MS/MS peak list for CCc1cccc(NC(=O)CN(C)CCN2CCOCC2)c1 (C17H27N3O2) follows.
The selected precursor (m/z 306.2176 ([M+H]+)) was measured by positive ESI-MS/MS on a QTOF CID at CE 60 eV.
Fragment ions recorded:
# High [above 30% of base peak]
114.092
# Mid [5-30%]
70.066, 84.081, 86.061, 119.073, 134.097
# Low [below 5%]
77.040, 79.055, 86.097, 100.076, 105.071, 106.066, 118.067, 148.113
Ion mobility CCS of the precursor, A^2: 178.2
